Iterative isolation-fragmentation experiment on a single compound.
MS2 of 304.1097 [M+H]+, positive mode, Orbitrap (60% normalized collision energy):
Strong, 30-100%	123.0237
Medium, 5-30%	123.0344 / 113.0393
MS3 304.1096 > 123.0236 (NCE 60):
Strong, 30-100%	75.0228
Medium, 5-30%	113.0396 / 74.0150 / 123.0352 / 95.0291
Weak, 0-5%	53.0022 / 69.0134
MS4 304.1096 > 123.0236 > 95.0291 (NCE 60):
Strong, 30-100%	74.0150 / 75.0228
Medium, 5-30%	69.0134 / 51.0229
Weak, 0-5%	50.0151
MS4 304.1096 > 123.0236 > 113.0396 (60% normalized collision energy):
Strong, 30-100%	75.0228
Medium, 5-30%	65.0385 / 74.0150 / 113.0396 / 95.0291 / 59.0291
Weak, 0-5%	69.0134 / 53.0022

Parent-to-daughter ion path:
C15H15FN3O3+ -(C8H11N3O2)-> C7H4FO+ -(CO)-> C6H4F+
Q: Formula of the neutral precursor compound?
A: C15H14FN3O3
Q: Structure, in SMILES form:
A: COC(=O)c1n[nH]c2c1CN(C(=O)c1ccccc1F)CC2
